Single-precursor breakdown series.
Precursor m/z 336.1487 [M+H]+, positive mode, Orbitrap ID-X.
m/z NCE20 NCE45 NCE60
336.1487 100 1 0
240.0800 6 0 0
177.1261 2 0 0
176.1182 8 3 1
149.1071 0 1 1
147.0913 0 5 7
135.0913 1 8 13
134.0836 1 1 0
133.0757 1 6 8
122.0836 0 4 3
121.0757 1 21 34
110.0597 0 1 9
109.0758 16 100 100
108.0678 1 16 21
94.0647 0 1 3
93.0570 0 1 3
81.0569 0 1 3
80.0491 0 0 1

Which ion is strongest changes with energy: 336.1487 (C15H22N5O2S+) at the low end, 109.0758 (C6H9N2+) at the high end.
- Write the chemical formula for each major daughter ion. 135.0913 C8H11N2+, 121.0757 C7H9N2+, 109.0758 C6H9N2+, 108.0678 C6H8N2+
- Assigned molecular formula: C15H21N5O2S
- Which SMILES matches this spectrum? Cc1ccnc(N2CCN(S(=O)(=O)c3c(C)cnn3C)CC2)c1
